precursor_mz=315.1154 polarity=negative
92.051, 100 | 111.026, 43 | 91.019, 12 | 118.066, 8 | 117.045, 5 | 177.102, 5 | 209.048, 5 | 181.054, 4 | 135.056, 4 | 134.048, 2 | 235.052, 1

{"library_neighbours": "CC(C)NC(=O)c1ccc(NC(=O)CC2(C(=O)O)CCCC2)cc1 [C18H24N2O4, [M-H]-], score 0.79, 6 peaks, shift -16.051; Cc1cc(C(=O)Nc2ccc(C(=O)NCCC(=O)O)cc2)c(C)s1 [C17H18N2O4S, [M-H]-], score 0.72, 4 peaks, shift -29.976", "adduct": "[M-H]-", "formula": "C17H17FN2O3", "fragments": "118.066 C8H8N-, 117.045 C7H5N2-, 111.026 C6H4FO-, 92.051 C6H6N-, 91.019 C6H3O-", "smiles": "CC(C)NC(=O)c1ccc(NC(=O)c2ccc(O)cc2F)cc1", "instrument": "Bruker timsTOF Pro 2", "collision_energy": "60 eV", "ccs": "184.0"}
